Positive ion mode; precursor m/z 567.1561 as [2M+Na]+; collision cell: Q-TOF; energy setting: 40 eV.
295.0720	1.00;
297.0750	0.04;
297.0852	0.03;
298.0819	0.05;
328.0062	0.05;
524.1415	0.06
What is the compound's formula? C11H16N2O4S. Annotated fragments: 295.0720 C11H16N2NaO4S+.
